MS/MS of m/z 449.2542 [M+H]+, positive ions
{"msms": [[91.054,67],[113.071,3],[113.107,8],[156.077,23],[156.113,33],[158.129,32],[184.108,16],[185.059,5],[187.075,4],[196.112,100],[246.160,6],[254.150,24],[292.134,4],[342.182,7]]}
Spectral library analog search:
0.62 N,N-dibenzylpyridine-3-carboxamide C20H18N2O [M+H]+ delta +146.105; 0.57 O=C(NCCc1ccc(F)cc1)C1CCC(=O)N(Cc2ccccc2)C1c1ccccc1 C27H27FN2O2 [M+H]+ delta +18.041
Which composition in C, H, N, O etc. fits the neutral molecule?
C26H32N4O3
SMILES:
NC(=O)CN1CCCN(C(=O)C2CCC(=O)N(Cc3ccccc3)C2c2ccccc2)CC1
Which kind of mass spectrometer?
Orbitrap ID-X
Collision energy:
NCE 30%
